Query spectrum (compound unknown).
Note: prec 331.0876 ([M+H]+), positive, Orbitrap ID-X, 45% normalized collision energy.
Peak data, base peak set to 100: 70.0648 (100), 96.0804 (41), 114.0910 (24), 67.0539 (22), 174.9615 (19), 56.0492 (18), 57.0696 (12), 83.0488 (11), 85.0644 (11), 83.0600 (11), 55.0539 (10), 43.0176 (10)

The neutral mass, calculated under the [M+H]+ assumption, is 331.0876 - 1.0073 = 330.0803 Da.
Formula: C14H19ClN2O3S, -0.5 ppm, RDBE 6 (one of 42 candidates at 5 ppm).
Explained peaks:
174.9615 C6H4ClO2S+, loss of C8H16N2O
114.0910 C6H12NO+, loss of C8H8ClNO2S
96.0804 C6H10N+, loss of C8H10ClNO3S
70.0648 C4H8N+, loss of C10H12ClNO3S
67.0539 C5H7+, loss of C9H13ClN2O3S
57.0696 C4H9+, loss of C10H11ClN2O3S; butyl cation
56.0492 C3H6N+, loss of C11H14ClNO3S
All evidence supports C14H19ClN2O3S with the connectivity O=S(=O)(NC1CN(C2CCOCC2)C1)c1ccccc1Cl.
